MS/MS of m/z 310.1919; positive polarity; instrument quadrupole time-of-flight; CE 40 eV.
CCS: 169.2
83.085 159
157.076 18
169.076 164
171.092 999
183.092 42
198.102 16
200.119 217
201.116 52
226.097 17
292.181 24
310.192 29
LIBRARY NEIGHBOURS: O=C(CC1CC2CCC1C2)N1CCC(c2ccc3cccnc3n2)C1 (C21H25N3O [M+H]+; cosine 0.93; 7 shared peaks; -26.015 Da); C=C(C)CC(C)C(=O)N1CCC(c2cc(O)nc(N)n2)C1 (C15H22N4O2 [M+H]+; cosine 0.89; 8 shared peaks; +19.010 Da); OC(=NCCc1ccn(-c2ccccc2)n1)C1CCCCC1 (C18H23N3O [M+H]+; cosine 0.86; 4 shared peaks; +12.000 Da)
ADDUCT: [M+H]+
FORMULA: C19H23N3O
GROUPS: amide; pyridine; pyrrolidine
SMILES: C=C(C)CC(C)C(=O)N1CCC(c2ccc3cccnc3n2)C1
